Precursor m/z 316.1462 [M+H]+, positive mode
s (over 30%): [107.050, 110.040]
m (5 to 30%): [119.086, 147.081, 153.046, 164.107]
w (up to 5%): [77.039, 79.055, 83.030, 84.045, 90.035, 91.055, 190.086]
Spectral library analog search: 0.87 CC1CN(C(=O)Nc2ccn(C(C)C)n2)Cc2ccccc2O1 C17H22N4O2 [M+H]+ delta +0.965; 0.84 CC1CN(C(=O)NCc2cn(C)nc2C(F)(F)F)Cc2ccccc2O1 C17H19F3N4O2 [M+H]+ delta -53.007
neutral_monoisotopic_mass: 315.1383
From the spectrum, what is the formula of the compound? C17H18FN3O2
Which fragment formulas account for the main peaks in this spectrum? 153.046 C7H6FN2O+, 110.040 C6H5FN+, 107.050 C7H7O+
Structure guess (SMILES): CC1CN(C(=O)NCc2ccc(F)cn2)Cc2ccccc2O1
Which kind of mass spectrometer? Bruker timsTOF Pro 2
Collision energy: 40 eV
CCS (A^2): 170.1
